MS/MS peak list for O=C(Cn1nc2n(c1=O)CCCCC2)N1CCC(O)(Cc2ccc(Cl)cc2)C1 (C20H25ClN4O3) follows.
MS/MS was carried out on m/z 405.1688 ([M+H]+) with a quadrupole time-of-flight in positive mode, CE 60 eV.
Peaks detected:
intense [> 30 %]: 96.0815 166.0983. moderate [5–30 %]: 125.0161.
Collision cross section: 200.7
